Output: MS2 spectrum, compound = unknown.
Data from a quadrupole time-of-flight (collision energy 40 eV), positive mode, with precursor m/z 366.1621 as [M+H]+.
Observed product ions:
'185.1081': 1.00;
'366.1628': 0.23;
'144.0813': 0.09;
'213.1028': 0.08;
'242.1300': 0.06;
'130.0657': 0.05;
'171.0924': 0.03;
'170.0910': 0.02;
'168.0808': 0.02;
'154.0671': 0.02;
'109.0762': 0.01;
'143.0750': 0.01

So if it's [M+H]+, the molecule itself is 366.1621 - 1.0073 = 365.1548 Da.
Mass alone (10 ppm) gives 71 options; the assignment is C21H20FN3O2, error +2.4 ppm, RDBE 13.
Key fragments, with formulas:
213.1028 C13H13N2O+, loss of C8H8FNO
130.0657 C9H8N+, loss of C12H13FN2O2
It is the C21H20FN3O2 compound drawn as Cc1nn(-c2ccccc2)c(C)c1CC(=O)N1CCOc2ccc(F)cc21.
Be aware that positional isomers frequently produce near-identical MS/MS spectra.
